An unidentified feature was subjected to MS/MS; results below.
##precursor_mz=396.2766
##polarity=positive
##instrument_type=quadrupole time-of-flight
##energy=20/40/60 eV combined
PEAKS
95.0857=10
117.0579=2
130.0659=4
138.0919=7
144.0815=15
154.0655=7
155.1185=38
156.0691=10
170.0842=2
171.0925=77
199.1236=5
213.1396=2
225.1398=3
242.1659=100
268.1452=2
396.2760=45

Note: [M+H]+ assumed; M = 396.2766 - 1.0073 = 395.2693 Da.
10 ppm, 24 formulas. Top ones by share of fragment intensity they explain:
C23H33N5O +2.1 ppm, 100%
C15H37N7O3S +3.7 ppm, 57%
C17H38FN5O2S -9.4 ppm, 53%
Top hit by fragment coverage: C23H33N5O [+2.1 ppm, RDBE 10]
Fragment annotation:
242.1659 C15H20N3+, loss of C8H14N2O
199.1236 C13H15N2+, loss of C10H19N3O
171.0925 C11H11N2+, loss of C12H23N3O
156.0691 C10H8N2+, loss of C13H26N3O
155.1185 C8H15N2O+, loss of C15H19N3
154.0655 C11H8N+, loss of C12H26N4O
138.0919 C8H12NO+, loss of C15H22N4
130.0659 C9H8N+, loss of C14H26N4O
95.0857 C7H11+, loss of C16H23N5O
Fragment-to-structure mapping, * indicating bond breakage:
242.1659 *N1Cc2cnn(-c3ccccc3)c2CC(C)(C)C1
199.1236 *c1cnn(-c2ccccc2)c1CC(*)(C)C
171.0925 *Cc1cnn(-c2ccccc2)c1C*
155.1185 *C(=O)NCCC1CCC(N)C1
Result: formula C23H33N5O, SMILES CC1(C)Cc2c(cnn2-c2ccccc2)CN(C(=O)NCCC2CCC(N)C2)C1
